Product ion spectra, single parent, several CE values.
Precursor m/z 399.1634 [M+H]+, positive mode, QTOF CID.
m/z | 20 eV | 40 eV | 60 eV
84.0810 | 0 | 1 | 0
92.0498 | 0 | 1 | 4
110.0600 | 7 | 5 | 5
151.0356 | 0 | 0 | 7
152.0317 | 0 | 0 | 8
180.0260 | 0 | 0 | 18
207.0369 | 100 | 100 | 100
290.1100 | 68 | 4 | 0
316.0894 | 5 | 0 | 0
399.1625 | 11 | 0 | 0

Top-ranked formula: C21H20F2N4O2. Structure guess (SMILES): Cc1ccc(OC2CCN(C(=O)c3c[nH]nc3-c3c(F)cccc3F)CC2)nc1. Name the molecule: 2-({1-[3-(2,6-difluorophenyl)-1H-pyrazole-4-carbonyl]piperidin-4-yl}oxy)-5-methylpyridine.
